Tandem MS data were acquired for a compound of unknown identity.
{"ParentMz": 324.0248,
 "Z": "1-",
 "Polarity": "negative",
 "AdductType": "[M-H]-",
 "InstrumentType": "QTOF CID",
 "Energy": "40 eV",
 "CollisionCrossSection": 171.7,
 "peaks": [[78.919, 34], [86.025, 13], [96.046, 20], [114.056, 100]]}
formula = C14H16BrNO3
smiles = O=C(CCc1ccccc1Br)NC1(C(=O)O)CCC1
